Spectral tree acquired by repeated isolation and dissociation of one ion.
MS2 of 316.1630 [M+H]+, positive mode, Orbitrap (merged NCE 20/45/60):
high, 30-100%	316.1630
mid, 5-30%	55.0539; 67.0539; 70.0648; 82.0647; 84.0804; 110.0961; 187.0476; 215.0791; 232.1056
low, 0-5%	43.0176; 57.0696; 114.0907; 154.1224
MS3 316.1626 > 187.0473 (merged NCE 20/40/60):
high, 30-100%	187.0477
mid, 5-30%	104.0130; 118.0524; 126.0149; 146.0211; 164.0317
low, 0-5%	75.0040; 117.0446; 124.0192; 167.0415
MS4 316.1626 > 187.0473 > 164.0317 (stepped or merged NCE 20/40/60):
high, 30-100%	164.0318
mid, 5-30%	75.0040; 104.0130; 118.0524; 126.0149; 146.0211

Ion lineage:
C15H21F3N3O+ -(C7H15NO)-> C8H6F3N2+
Q: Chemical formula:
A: C15H20F3N3O
Q: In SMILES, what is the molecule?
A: FC(F)(F)c1ccnc(NC2CCN(C3CCOCC3)C2)c1
